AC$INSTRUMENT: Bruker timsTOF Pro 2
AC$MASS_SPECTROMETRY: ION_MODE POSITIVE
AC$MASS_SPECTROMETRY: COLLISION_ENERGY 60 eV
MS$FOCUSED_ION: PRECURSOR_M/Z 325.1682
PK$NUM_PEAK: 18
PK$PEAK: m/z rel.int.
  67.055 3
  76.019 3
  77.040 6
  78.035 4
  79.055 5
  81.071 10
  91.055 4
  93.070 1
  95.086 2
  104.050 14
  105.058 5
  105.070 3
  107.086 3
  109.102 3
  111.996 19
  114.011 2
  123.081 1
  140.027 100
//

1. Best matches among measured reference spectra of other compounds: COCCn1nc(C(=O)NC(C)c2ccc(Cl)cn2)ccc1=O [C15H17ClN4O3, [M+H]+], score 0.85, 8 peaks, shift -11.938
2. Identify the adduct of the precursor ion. [M+H]+
3. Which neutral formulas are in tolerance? C17H25ClN2O2 (+1.4 ppm), C16H25N2O3P (+2.0 ppm), C13H18F2N8 (-4.1 ppm), C11H20N10S (+5.0 ppm); 34 CHNOPSFCl formulas within 10 ppm
4. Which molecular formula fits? C17H25ClN2O2
5. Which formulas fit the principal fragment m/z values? 140.027 C7H7ClN+, 111.996 C5H3ClN+, 104.050 C7H6N+
6. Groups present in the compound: amide, pyridine, aryl chloride
7. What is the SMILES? CC(NC(=O)CC1CCOC(C(C)C)C1)c1ccc(Cl)cn1
